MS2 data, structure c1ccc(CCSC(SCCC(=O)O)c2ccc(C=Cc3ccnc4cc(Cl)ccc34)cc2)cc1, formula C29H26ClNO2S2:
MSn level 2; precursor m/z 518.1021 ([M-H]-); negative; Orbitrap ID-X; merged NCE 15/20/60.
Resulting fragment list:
518.101	64	C29H25ClNO2S2-
446.079	32	C26H21ClNS2-
310.045	71	C18H13ClNS-
137.043	999	C8H9S-
135.027	208	C8H7S-
91.055	145	C7H7-
58.996	89	C2H3S-
